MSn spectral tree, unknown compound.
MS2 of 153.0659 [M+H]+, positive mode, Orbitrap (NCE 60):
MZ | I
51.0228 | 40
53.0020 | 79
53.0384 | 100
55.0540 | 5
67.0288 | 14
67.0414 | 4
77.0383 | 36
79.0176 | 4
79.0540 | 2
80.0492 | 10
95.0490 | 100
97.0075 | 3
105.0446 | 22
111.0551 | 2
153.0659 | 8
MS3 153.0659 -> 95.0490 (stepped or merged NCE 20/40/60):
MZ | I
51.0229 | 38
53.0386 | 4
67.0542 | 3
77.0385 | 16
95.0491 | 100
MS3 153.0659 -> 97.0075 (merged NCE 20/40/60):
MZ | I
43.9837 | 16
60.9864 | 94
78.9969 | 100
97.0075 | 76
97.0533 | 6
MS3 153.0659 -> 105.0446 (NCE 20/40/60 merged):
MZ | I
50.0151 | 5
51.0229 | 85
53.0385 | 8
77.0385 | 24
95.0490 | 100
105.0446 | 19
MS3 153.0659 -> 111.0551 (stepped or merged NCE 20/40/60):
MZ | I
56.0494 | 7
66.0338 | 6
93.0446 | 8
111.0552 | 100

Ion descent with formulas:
C7H9N2O2+ -(CH2N2O)-> C6H7O+
C7H9N2O2+ -(CH4O2)-> C6H5N2+
C7H9N2O2+ -(C2H2O)-> C5H7N2O+
1. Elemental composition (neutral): C7H8N2O2
2. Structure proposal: O=C(O)c1cc(C2CC2)[nH]n1
